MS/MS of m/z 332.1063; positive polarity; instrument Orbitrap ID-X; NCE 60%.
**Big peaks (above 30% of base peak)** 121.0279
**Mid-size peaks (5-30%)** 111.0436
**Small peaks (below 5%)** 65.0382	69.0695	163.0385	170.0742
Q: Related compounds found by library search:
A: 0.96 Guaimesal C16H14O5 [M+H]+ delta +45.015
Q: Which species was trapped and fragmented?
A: [M+H]+
Q: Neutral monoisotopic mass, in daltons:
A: 331.0991
Q: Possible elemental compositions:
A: C16H17N3O3S (-0.1 ppm), C10H16F3N3O6 (-0.3 ppm), C11H20F3N3OS2 (-2.9 ppm), C10H23Cl2N5OS (-3.1 ppm), C10H20Cl2FN5O2 (+3.7 ppm); 33 CHNOPSFCl formulas within 5 ppm
Q: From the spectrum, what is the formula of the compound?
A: C16H17N3O3S
Q: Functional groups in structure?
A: ester; amide; benzene ring
Q: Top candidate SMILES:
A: CC(=O)Oc1cccc(C(=O)Nc2nnc(C3CCCC3)s2)c1
